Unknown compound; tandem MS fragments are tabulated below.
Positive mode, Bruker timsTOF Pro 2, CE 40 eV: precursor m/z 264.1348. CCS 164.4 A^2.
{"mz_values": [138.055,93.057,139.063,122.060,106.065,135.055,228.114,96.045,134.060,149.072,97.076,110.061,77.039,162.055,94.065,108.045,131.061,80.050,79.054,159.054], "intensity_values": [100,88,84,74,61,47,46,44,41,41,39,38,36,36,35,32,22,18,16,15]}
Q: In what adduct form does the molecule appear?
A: [M+H]+
Q: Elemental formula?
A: C13H17N3O3
Q: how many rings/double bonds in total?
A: 7
Q: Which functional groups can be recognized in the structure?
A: alcohol; pyridine
Q: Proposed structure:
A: Cc1ccc(OCc2nnc(C(C)C)o2)c(CO)n1
